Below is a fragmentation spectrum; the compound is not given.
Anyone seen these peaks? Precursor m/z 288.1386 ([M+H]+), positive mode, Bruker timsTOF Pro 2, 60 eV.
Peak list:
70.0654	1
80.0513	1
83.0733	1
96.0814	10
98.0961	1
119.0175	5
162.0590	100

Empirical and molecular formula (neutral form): C12H21N3O3S. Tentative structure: o1nc(C(C)(C)C)nc1CN(C)C1CCS(=O)(=O)C1. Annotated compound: 3-{[(3-tert-butyl-1,2,4-oxadiazol-5-yl)methyl](methyl)amino}-1lambda6-thiolane-1,1-dione.
